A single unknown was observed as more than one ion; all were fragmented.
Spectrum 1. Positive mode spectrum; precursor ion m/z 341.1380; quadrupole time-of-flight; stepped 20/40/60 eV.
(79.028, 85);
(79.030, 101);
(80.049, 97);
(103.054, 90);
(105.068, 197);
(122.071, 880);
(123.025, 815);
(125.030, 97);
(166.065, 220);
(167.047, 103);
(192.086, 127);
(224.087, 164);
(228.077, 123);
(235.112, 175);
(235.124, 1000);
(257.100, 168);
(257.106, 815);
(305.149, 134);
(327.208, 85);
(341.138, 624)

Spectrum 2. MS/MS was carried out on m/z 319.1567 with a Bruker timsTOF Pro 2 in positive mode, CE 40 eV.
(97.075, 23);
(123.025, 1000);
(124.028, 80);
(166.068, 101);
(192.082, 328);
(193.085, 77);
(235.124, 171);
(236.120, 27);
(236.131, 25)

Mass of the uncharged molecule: 318.1488 from 341.1380 as [M+Na]+, 318.1494 from 319.1567 as [M+H]+.
FORMULA	C16H19FN4O2
FRAGMENTS	from the [M+Na]+ precursor, 257.106 C13H15FN2NaO+, 235.124 C13H16FN2O+, 123.025 C7H4FO+, 122.071 C6H8N3+, 80.049 C5H6N+
SMILES	Cc1noc(C(C)N2CCN(C(=O)c3ccccc3F)CC2)n1
NAME	1-(2-fluorobenzoyl)-4-[1-(3-methyl-1,2,4-oxadiazol-5-yl)ethyl]piperazine
